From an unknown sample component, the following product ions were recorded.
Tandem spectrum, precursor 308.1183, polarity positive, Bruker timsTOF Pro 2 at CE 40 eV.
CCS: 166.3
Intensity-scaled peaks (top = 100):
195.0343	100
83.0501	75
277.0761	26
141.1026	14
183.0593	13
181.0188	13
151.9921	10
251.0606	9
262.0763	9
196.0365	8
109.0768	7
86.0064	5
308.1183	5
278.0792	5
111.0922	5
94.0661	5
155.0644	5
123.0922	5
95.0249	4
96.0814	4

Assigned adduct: [M+H]+. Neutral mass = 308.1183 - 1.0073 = 307.1110 Da.
Accurate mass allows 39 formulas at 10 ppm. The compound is C13H17N5O2S (+2.4 ppm, 8 rings plus double bonds).
With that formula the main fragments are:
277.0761 C12H13N4O2S+, loss of methylamine (CH5N)
251.0606 C10H11N4O2S+, loss of C3H7N
195.0343 C7H7N4OS+, loss of C6H11NO
181.0188 C6H5N4OS+, loss of C7H13NO
151.9921 C5H2N3OS+, loss of C8H16N2O
141.1026 C7H13N2O+, loss of C6H5N3OS
83.0501 C5H7O+, loss of C8H11N5OS
Pieces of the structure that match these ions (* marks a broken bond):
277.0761 *CCN(CC1(*)CCOC1)c1nnc(-c2ccon2)s1
251.0606 *N(CC1(*)CCOC1)c1nnc(-c2ccon2)s1
151.9921 *c1nnc(-c2ccon2)s1
141.1026 *N1CCN(*)C2(CCOC2)C1
It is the C13H17N5O2S compound drawn as CN1CCN(c2nnc(-c3ccon3)s2)CC12CCOC2.
